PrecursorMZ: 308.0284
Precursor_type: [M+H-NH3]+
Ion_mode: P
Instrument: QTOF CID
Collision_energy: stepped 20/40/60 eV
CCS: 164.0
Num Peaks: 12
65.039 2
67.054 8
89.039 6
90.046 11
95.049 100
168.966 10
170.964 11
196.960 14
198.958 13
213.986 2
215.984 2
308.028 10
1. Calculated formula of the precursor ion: C14H15BrNO2+
2. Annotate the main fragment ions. 196.960 C8H6BrO+; 168.966 C7H6Br+; 95.049 C6H7O+; 90.046 C7H6+; 67.054 C5H7+
3. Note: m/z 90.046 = C7H6+
4. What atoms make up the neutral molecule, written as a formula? C14H17BrN2O2
5. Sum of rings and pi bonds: 7
6. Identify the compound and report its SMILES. Cc1cc(Br)cc(C(=O)NC2CCCC2C(N)=O)c1
